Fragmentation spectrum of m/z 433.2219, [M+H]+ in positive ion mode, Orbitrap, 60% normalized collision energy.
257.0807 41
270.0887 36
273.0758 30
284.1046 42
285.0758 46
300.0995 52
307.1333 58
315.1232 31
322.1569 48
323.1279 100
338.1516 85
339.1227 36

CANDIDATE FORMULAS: C12H33ClN10O3S (0.0 ppm), C24H32O7 (-0.4 ppm), C17H32N6O5S (-2.0 ppm), C19H35F3O5S (-2.6 ppm), C21H24N10O (+2.7 ppm); 62 CHNOPSFCl formulas within 5 ppm
FORMULA: C24H32O7
FRAGMENTS: 339.1227 C20H19O5+, 338.1516 C21H22O4+, 323.1279 C20H19O4+, 322.1569 C21H22O3+, 315.1232 C18H19O5+, 300.0995 C17H16O5+, 284.1046 C17H16O4+, 270.0887 C16H14O4+
NP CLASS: Shikimates and Phenylpropanoids / Lignans
SMILES: O(C)c1cc2c(c(OC)c1OC)-c1c(cc(OC)c(OC)c1OC)CC(C)C(C)(O)C2
NAME: Schisandrin
